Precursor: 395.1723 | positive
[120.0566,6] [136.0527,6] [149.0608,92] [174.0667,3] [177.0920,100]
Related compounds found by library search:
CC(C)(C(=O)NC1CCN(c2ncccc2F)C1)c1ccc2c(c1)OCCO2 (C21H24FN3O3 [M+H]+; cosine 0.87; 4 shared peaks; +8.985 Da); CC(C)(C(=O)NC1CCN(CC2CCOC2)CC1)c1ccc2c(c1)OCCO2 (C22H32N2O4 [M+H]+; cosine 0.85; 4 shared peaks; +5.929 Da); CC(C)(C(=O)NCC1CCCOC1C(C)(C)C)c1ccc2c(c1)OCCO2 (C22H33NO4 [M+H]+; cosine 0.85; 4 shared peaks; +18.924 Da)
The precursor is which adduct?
[M+H]+
Which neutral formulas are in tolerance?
C18H31FO4S2 (+0.6 ppm), C19H27N2O5P (-1.9 ppm), C21H22N4O4 (+2.3 ppm), C23H29Cl2F (+5.0 ppm), C13H24ClF5N6 (-5.3 ppm); 118 CHNOPSFCl formulas within 10 ppm
Molecular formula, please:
C21H22N4O4
Elemental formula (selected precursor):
C21H23N4O4+
Structure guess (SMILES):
CCC(NC(=O)CCc1nc(-c2ccccn2)no1)c1ccc2c(c1)OCCO2
Instrument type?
Bruker timsTOF Pro 2
CE:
40 eV
CCS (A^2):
188.3
